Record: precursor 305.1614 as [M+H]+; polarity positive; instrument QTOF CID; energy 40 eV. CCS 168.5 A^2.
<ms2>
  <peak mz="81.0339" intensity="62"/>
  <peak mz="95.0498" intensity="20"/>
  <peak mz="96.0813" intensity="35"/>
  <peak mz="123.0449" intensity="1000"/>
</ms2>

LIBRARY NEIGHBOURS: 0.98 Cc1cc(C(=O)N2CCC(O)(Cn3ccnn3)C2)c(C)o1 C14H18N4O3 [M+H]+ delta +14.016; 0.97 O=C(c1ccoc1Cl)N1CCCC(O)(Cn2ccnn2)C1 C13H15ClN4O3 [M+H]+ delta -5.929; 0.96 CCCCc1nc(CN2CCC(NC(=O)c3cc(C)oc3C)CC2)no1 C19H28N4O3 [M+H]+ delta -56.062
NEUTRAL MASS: 304.1535
CANDIDATE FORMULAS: C15H20N4O3 (+1.9 ppm), C15H28O2S2 (+3.5 ppm), C10H21ClN8O (+4.7 ppm), C14H24O7 (+6.3 ppm), C10H18F2N8O (-10.0 ppm); 21 CHNOPSFCl formulas within 10 ppm
FORMULA: C15H20N4O3
PRECURSOR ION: C15H21N4O3+
FRAGMENTS: 123.0449 C7H7O2+; 96.0813 C6H10N+; 81.0339 C5H5O+
RDBE: 8
SMILES: Cc1cc(C(=O)N2CCCC(O)(Cn3ccnn3)C2)c(C)o1
